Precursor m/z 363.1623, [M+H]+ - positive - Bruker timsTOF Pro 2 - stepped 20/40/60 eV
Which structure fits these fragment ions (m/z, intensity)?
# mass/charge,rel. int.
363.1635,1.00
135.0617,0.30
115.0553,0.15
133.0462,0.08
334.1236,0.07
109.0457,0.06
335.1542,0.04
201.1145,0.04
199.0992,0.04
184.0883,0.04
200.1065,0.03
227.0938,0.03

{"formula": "C21H19FN4O", "name": "N-[3-(3-cyclopropyl-1H-1,2,4-triazol-5-yl)phenyl]-1-(3-fluorophenyl)cyclopropane-1-carboxamide", "smiles": "O=C(Nc1cccc(-c2nc(C3CC3)n[nH]2)c1)C1(c2cccc(F)c2)CC1"}
